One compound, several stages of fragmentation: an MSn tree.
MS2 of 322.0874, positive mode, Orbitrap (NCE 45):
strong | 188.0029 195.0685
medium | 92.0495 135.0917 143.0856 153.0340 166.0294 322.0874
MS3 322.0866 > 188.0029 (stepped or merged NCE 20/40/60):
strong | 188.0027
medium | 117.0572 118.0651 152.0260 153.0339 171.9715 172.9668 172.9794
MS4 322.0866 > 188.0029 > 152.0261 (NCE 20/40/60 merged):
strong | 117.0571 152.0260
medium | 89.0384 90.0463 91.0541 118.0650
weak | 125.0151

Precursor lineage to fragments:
C16H18Cl2N3+ -(C8H10N2)-> C8H8Cl2N+ -(ClH)-> C8H7ClN+
1. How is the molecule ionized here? [M+H]+
2. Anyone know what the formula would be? C16H17Cl2N3
3. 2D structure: Clc1cccc(N2CCN(Cc3ccncc3)CC2)c1Cl
